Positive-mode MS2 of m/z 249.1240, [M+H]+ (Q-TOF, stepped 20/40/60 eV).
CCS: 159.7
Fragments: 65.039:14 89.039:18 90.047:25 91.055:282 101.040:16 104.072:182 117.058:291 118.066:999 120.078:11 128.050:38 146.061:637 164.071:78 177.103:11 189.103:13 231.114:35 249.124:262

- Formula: C13H16N2O3
- Any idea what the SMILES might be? c1ccncc1C1CC1C(=O)N(C)CCC(=O)O
